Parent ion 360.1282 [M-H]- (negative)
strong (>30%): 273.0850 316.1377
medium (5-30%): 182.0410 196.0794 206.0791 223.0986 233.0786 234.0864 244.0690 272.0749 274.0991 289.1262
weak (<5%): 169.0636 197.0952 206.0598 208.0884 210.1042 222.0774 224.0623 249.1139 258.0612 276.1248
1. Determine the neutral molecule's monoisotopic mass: 361.1350
2. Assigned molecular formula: C17H17F2N5O2
3. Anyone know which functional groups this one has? carboxylic acid; pyridine; pyrazole
4. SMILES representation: CC(C)n1ncc2c(C(=O)O)cc(C=Cc3cn(C)nc3C(F)F)nc21
5. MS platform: Bruker timsTOF Pro 2
6. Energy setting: 40 eV
7. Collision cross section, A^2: 207.3
